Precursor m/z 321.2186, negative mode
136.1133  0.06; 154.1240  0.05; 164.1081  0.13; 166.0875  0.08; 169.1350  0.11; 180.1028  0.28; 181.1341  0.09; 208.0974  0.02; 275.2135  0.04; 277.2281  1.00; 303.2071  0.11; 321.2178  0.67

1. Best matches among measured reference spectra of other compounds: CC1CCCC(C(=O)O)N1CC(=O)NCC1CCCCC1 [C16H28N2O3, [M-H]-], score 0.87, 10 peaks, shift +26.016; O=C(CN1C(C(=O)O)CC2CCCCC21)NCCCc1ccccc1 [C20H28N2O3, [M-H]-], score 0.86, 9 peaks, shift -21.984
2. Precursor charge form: [M-H]-
3. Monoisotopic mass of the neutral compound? 322.2256
4. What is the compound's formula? C18H30N2O3
5. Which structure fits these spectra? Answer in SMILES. N(C(=O)CN1C(C(=O)O)CC2CCCCC21)C1CCCCCC1
6. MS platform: Bruker timsTOF Pro 2
7. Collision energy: 40 eV
8. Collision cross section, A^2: 181.2
